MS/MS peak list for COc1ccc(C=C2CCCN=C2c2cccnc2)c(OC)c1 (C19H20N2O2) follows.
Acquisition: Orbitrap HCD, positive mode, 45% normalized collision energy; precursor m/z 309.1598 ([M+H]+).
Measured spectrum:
171.092;100 / 309.161;12 / 293.130;12 / 281.130;10 / 294.138;10 / 266.107;9 / 277.135;6 / 216.103;5
